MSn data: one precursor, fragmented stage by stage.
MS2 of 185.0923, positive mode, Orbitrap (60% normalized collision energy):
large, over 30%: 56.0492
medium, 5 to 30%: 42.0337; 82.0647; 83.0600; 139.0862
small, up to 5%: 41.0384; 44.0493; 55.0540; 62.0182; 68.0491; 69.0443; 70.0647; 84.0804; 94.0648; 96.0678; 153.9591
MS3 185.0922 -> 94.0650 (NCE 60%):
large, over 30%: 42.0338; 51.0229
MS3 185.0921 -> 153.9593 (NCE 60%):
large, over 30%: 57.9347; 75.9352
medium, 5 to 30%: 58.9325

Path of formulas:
C8H13N2O3+ -(C2H5NO3)-> C6H8N+
Which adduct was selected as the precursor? [M+H]+
Give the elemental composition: C8H12N2O3
Write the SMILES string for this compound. O=C(O)CN1CCN(C2CC2)C1=O
